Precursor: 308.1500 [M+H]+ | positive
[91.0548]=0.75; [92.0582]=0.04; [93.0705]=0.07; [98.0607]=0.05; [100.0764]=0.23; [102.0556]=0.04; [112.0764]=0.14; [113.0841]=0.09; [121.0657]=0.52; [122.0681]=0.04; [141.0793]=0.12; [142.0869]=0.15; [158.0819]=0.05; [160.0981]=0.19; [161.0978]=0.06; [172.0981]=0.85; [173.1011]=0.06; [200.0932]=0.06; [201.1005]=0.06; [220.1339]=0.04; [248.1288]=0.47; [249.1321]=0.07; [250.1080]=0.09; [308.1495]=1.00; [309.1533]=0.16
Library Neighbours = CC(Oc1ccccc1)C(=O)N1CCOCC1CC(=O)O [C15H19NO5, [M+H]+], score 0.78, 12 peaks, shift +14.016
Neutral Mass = 307.1420
Formula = C16H21NO5
Fragments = 172.0981 C8H14NO3+, 121.0657 C8H9O+, 91.0548 C7H7+
Smiles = COC(=O)C1CN(C(=O)COc2ccccc2C)CC(C)O1
Instrument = Bruker timsTOF Pro 2
Collision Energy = stepped 20/40/60 eV
